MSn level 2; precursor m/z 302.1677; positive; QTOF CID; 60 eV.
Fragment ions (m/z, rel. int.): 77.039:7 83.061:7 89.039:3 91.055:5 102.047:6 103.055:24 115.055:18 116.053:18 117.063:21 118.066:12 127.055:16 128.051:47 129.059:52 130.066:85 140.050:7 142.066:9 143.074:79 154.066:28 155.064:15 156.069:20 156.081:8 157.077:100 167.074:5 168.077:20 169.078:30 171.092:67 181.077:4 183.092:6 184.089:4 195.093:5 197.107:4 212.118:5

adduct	[M+H]+
formula	C17H20FN3O
groups	amide; aniline nitrogen; benzene ring; pyridine; piperazine
smiles	CC(C)(F)C(=O)N1CCN(c2cncc3ccccc23)CC1
